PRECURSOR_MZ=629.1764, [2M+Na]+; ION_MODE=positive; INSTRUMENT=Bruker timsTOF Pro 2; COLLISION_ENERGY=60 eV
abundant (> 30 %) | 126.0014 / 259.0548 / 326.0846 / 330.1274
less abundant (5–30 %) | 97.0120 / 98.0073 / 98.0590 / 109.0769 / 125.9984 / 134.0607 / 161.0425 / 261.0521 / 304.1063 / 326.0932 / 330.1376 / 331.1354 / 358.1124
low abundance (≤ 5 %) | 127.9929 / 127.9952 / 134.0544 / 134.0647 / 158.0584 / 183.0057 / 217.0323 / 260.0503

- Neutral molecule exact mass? 303.0929
- Provide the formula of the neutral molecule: C16H17NO3S
- Which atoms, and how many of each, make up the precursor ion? C32H34N2NaO6S2+
- Major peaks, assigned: 183.0057 C9H4NaO3+; 158.0584 C8H9NNaO+; 134.0607 C8H8NO+; 98.0590 C5H8NO+
- Substructures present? amide; alcohol; benzene ring; pyrrolidine; thiophene
- Annotated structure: c1ccsc1COc1cccc(C(=O)N2CCC(O)C2)c1
